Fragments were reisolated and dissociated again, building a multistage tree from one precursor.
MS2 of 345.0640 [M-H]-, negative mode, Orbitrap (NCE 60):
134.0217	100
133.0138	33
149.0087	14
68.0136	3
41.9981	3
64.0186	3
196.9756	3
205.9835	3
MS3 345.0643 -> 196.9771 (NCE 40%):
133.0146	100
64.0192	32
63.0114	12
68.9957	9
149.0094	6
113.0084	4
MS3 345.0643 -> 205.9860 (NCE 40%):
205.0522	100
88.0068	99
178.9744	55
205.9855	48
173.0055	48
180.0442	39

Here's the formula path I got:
C13H12F3N4O2S- -(C8H10N3)-> C5H2F3NO2S-
{"formula": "C13H13F3N4O2S", "smiles": "O=S(=O)(Nc1cnc(CC2CC2)nc1)c1c[nH]c(C(F)(F)F)c1"}
